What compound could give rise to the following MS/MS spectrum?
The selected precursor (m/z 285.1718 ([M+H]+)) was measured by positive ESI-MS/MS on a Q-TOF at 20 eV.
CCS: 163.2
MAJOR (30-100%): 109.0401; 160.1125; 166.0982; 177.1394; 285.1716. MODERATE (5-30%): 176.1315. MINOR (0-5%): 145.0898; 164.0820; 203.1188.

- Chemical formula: C16H20N4O
- Output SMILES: Cc1[nH]ncc1C(=O)N1Cc2ccccc2N(C)CC1C
